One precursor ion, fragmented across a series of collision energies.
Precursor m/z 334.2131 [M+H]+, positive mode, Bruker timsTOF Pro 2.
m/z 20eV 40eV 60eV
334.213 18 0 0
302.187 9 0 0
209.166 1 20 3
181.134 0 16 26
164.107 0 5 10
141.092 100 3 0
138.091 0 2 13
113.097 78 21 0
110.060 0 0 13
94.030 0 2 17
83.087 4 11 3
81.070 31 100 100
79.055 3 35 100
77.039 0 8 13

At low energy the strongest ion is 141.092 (C8H13O2+), but at high energy 81.070 (C6H9+) outgrows it.
Annotate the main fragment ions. 209.166 C12H21N2O+; 181.134 C10H17N2O+; 141.092 C8H13O2+; 138.091 C8H12NO+; 113.097 C7H13O+; 110.060 C6H8NO+; 94.030 C5H4NO+; 83.087 C6H11+. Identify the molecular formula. C18H27N3O3. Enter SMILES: COCCC1(C(=O)N2CCC(NC(=O)c3ccc[nH]3)CC2)CCC1. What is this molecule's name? N-{1-[1-(2-methoxyethyl)cyclobutanecarbonyl]piperidin-4-yl}-1H-pyrrole-2-carboxamide.
